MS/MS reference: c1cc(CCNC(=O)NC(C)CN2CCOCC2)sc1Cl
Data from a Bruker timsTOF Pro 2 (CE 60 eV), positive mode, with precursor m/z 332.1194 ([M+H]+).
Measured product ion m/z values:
70.065;4|84.081;11|86.061;5|98.097;6|101.015;4|109.011;76|110.019;100|112.011;9|113.071;8|128.107;54|144.988;83
Collision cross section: 169.0
